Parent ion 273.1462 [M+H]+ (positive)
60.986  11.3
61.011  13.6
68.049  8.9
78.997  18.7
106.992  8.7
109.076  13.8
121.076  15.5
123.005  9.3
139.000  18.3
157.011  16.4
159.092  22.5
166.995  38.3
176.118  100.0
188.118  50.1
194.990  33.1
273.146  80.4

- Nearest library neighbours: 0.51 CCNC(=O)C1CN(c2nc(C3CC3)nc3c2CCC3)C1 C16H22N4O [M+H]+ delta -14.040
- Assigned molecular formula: C13H16N6O
- What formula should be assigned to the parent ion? C13H17N6O+
- Product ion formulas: 188.118 C11H14N3+; 176.118 C10H14N3+; 159.092 C10H11N2+; 121.076 C7H9N2+
- Hydrogen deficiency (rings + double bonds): 9
- Proposed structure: O=c1[nH]nc(CNc2nc(C3CC3)nc3c2CCC3)[nH]1
- MS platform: Orbitrap ID-X, MSn scans merged into one pseudo-MS2
- Collision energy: merged NCE 20/30/40/45/60
